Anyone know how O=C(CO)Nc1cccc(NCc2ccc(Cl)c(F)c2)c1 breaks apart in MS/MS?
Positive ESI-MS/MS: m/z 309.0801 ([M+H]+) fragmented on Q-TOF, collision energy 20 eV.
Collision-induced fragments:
309.0808 44 C15H15ClFN2O2+
291.0701 4 C15H13ClFN2O+
251.0760 16 C13H13ClFN2+
179.0820 7 C9H11N2O2+
166.0741 10 C8H10N2O2+
143.0063 100 C7H5ClF+
